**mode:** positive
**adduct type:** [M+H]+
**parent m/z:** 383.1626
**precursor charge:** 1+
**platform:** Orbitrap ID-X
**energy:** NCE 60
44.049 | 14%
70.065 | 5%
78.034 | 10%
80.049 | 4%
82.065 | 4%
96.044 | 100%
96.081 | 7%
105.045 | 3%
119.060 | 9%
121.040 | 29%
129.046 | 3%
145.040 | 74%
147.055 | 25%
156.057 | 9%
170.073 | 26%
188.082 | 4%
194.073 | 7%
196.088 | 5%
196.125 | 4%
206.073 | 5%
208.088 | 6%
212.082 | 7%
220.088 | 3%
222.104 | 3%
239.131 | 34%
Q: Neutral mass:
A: 382.1554
Q: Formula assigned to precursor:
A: C19H20FN6O2+
Q: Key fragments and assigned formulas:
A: 239.131 C11H16FN4O+; 170.073 C7H9FN3O+; 147.055 C8H7N2O+; 145.040 C8H5N2O+; 121.040 C6H5N2O+
Q: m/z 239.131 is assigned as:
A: C11H16FN4O+
Q: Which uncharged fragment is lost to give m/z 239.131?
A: C8H4N2O
Q: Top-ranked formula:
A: C19H19FN6O2
Q: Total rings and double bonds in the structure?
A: 13
Q: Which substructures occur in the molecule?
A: aniline nitrogen, pyridine, pyrrolidine, pyrimidine, aryl fluoride
Q: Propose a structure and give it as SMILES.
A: Cc1nc(N2CC3CN(c4cc(=O)n5ccccc5n4)CC3C2)[nH]c(=O)c1F
